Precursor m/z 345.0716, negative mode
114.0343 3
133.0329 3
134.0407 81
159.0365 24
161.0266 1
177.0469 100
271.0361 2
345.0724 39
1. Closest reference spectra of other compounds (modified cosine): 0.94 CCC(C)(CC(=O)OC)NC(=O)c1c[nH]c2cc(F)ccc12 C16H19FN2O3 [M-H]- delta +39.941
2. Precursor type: [M-H]-
3. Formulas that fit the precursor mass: C17H15FN2O3S (+0.4 ppm), C17H13ClF2N4 (-2.3 ppm), C9H11F5N6O3 (-6.9 ppm); 109 CHNOPSFCl formulas within 10 ppm
4. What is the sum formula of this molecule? C17H15FN2O3S
5. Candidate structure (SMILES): COC(=O)CC(NC(=O)c1c[nH]c2ccc(F)cc12)c1cccs1
6. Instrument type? Bruker timsTOF Pro 2
7. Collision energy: 20/40/60 eV combined
8. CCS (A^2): 181.2
